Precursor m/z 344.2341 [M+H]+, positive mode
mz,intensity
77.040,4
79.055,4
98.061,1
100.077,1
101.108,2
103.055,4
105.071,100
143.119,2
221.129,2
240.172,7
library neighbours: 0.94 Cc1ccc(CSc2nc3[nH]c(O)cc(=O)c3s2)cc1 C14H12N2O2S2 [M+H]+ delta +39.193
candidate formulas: C15H32F3N3S (-0.2 ppm), C20H29N3O2 (+2.5 ppm), C10H30FN9OS (-2.9 ppm), C17H33N3O2S (-7.4 ppm), C18H28F3N3 (+9.6 ppm); 20 CHNOPSFCl formulas within 10 ppm
formula: C20H29N3O2
fragments: 240.172 C12H22N3O2+; 105.071 C8H9+; 77.040 C6H5+
diagnostic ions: 77.040 = phenyl
rdbe: 8
smiles: Cc1ccccc1CN1CCCN(C(=O)CC2CCCC(=O)N2)CC1
name: 6-(2-{4-[(2-methylphenyl)methyl]-1,4-diazepan-1-yl}-2-oxoethyl)piperidin-2-one
instrument: Bruker timsTOF Pro 2
collision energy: 40 eV
ccs: 178.9
